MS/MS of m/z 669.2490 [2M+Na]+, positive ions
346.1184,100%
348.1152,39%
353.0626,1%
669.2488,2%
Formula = C17H22ClNO3
Precursor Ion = C34H44Cl2N2NaO6+
Rdbe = 7
Instrument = Bruker timsTOF Pro 2
Collision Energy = stepped 20/40/60 eV
Ccs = 250.7
